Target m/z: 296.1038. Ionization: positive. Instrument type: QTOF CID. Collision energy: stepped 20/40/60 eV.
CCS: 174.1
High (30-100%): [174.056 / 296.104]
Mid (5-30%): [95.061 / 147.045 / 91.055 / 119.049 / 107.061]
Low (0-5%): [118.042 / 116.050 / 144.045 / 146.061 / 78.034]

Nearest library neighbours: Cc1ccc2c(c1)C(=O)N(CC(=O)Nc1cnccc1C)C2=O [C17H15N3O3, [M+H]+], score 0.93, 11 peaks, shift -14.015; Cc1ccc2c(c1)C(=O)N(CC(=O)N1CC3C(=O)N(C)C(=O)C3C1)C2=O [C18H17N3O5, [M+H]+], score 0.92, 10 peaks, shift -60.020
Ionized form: [M+H]+
Formulas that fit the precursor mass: C10H18ClF4NO2 (+1.0 ppm), C16H13N3O3 (+2.8 ppm), C8H17F4N3O2S (-4.2 ppm); 35 CHNOPSFCl formulas within 10 ppm
Suggest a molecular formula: C16H13N3O3
The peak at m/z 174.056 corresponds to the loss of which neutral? C6H6N2O
Substructures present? amide; imide; benzene ring; pyridine
2D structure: Cc1ccc2c(c1)C(=O)N(CC(=O)Nc1cccnc1)C2=O
